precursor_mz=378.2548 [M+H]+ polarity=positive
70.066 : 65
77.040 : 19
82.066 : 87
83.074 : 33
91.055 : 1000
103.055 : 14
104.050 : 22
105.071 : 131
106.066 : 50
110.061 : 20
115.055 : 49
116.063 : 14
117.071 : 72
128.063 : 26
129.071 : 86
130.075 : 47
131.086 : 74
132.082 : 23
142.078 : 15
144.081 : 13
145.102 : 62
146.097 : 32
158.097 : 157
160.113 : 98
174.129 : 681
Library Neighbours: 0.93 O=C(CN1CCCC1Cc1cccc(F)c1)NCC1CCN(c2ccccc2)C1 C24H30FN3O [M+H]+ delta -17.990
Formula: C24H31N3O
Fragments: 174.129 C12H16N+; 158.097 C11H12N+; 91.055 C7H7+
Smiles: O=C(CN1CCCC1Cc1ccccc1)NCC1CCN(c2ccccc2)C1
Instrument: Bruker timsTOF Pro 2
Collision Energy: 60 eV
Ccs: 190.0
